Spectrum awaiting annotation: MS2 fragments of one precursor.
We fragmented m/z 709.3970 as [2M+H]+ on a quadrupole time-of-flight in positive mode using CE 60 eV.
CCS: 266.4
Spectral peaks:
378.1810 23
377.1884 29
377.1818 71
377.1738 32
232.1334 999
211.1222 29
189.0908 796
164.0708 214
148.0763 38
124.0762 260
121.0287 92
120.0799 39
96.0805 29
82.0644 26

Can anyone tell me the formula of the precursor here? C42H53N4O6+. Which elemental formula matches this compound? C21H26N2O3. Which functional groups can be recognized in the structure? amide, benzene ring, morpholine. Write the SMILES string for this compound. C1CCC(Oc2cccc(C(=O)N3CCOCC3c3cccn3C)c2)C1.
